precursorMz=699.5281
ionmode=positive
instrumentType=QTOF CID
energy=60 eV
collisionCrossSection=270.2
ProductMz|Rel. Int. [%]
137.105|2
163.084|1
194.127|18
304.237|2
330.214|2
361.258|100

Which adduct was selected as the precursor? [2M+Na]+. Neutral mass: 338.2682. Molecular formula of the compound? C18H34N4O2. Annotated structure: N(C)C(=O)NCC1CCCCN1C(=O)NCC1CCCCC1CC.
